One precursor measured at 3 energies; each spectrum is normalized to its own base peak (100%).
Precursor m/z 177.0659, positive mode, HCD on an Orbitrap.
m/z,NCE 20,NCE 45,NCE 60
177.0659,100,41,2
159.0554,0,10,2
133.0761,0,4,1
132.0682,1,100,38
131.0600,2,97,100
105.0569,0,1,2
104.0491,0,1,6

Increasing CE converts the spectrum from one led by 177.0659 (C9H9N2O2+) to one led by 131.0600 (C8H7N2+).
{"adduct": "[M+H]+", "formula": "C9H8N2O2", "smiles": "O=C(O)Cc1c[nH]c2cnccc12"}
